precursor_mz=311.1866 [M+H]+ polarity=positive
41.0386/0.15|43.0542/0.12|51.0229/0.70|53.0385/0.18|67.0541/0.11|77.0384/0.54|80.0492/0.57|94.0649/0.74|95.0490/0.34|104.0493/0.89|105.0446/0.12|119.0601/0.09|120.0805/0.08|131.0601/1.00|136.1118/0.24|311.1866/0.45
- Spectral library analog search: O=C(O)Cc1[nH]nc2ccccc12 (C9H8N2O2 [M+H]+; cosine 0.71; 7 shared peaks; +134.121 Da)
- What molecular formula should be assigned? C18H22N4O
- Mass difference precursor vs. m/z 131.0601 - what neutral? C10H16N2O
- Assigned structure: c1cccn1C(CC(C)C)C(=O)NCc1nc2ccccc2[nH]1
- MS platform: Orbitrap ID-X, MSn scans merged into one pseudo-MS2
- CE: stepped or merged NCE 20/40/45/60
